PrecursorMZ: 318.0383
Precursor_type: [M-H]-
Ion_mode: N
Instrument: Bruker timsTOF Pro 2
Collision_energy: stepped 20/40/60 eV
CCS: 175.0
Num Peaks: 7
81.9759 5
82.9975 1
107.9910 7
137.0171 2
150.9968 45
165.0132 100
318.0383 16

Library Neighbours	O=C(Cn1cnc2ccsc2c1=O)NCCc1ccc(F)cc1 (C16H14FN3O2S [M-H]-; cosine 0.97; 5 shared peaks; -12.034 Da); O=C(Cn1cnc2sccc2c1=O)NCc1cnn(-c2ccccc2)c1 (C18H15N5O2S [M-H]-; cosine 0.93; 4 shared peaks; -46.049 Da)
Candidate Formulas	C8H12F3N3O5S (+1.9 ppm), C14H13N3O2S2 (+2.1 ppm), C8H13ClF3N5OS (-8.0 ppm), C8H18ClN3O4S2 (+8.9 ppm); 73 CHNOPSFCl formulas within 10 ppm
Formula	C14H13N3O2S2
Name	2-{4-oxo-3H,4H-thieno[3,2-d]pyrimidin-3-yl}-N-[2-(thiophen-2-yl)ethyl]acetamide
Smiles	O=C(Cn1cnc2ccsc2c1=O)NCCc1cccs1
